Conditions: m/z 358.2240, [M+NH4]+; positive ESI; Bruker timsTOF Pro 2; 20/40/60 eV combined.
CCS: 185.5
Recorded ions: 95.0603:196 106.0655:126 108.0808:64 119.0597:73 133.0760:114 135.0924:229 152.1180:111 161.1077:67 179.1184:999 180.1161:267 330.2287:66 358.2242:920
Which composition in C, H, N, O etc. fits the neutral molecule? C19H24N4O2. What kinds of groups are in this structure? amide, urea, benzene ring, pyridine. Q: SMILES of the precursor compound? CC(NC(=O)NCCC(=O)N(C)C)c1ccc(-c2cccnc2)cc1.
